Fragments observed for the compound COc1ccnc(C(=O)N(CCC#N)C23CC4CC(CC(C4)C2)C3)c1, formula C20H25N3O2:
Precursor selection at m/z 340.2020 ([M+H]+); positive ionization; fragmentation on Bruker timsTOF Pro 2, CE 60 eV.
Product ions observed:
(67.0543,4) (77.0386,14) (79.0542,31) [C6H7+] (81.0699,11) [C6H9+] (91.0541,10) (93.0701,42) [C7H9+] (107.0856,30) [C8H11+] (133.1019,2) [C10H13+] (135.1172,100) [C10H15+]
